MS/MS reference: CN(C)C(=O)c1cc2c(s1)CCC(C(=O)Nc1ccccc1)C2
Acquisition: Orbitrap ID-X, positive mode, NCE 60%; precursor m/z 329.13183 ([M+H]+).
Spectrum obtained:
> 72.04433:100
> 91.05418:4
> 135.02626:8
> 137.04198:6
> 163.02121:39
> 180.08418:4
> 191.01599:3
> 208.07913:8
